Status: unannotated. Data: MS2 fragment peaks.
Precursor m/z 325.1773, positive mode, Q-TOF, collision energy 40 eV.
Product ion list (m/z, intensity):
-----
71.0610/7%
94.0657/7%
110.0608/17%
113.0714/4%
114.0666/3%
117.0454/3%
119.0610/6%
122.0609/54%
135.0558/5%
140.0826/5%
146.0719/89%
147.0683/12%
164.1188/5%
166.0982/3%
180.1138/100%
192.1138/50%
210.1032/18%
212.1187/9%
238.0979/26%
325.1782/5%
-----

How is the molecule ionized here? [M+H]+. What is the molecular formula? C17H20N6O. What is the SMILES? Cc1ccnc(N2CCC(c3cc(O)nc(N(C)C)n3)C2)c1C#N.
